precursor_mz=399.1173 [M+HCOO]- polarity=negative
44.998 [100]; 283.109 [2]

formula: C17H17F3N2O3
groups: amide; alcohol; benzene ring; trifluoromethyl
smiles: O=C(c1ccc(-c2cnco2)cc1)N1CCCC(O)(C(F)(F)F)CC1
instrument: Orbitrap ID-X
collision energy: 20% (normalized)
